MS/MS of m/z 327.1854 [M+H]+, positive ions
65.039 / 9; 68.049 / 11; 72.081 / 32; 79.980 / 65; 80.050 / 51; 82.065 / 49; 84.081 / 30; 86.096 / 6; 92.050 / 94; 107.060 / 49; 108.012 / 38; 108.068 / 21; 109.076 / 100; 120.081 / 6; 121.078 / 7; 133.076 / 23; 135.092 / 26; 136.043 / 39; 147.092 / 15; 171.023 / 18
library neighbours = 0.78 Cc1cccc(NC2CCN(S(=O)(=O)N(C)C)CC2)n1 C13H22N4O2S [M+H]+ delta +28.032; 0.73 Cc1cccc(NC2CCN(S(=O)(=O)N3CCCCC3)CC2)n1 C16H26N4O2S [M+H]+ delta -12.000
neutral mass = 326.1776
candidate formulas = C23H22N2 (-0.5 ppm), C15H26N4O2S (+1.5 ppm), C15H23FN4O3 (+8.3 ppm), C10H24F2N8S (-9.6 ppm), C11H22N10S (+9.7 ppm); 31 CHNOPSFCl formulas within 10 ppm
formula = C15H26N4O2S
fragments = 109.076 C6H9N2+; 92.050 C6H6N+; 79.980 H2NO2S+
smiles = CCN(CC)S(=O)(=O)N1CCC(Nc2cccc(C)n2)CC1
instrument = Bruker timsTOF Pro 2
collision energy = 60 eV
ccs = 170.9
